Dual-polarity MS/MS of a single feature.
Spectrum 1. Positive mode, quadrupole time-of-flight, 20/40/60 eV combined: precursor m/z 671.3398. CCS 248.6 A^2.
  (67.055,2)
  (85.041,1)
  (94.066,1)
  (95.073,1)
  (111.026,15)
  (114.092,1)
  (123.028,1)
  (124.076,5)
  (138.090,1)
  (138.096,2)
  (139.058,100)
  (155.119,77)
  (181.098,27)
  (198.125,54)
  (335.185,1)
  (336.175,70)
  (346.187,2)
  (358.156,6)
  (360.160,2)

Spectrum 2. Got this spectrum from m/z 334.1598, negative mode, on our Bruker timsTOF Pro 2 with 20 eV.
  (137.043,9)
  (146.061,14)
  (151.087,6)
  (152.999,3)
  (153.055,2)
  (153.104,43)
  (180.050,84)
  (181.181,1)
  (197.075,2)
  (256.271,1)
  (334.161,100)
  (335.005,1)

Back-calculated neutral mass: 335.1663 from 671.3398 as [2M+H]+, 335.1671 from 334.1598 as [M-H]-.
Elemental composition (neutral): C17H25N3O2S
Peak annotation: from the [M-H]- precursor, 180.050 C9H10NOS-; 153.104 C8H13N2O-; 151.087 C8H11N2O-; 137.043 C8H9S-
Deduced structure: CCC(NC(=O)N1CCCC2C(=O)N(C)CC21)c1csc(C)c1
Common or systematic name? (4aR,7aS)-6-methyl-N-[1-(5-methylthiophen-3-yl)propyl]-5-oxo-octahydro-1H-pyrrolo[3,4-b]pyridine-1-carboxamide
